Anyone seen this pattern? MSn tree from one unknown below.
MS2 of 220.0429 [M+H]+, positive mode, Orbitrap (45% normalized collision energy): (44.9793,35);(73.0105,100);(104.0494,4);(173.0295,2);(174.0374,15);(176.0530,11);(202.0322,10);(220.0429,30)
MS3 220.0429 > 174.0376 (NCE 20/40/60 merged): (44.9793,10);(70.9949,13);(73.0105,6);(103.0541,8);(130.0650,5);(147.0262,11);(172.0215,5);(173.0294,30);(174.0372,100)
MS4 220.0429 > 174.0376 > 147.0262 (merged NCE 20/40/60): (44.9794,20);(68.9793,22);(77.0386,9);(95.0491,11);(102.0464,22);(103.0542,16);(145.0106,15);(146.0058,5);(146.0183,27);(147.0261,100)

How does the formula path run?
C11H10NO2S+ -(CH2O2)-> C10H8NS+ -(CHN)-> C9H7S+
Q: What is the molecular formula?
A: C11H9NO2S
Q: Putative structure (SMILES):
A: Cc1cnc(-c2cccc(C(=O)O)c2)s1
